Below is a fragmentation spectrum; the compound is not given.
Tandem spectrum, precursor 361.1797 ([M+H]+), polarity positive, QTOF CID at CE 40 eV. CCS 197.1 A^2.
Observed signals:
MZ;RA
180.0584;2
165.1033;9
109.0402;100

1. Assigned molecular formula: C19H25ClN4O
2. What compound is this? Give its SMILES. c1(N2CCC(NC(=O)c3cn(C(C)(C)C)nc3C)C2)ccc(Cl)cc1
3. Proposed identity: 1-tert-butyl-N-[1-(4-chlorophenyl)pyrrolidin-3-yl]-3-methyl-1H-pyrazole-4-carboxamide
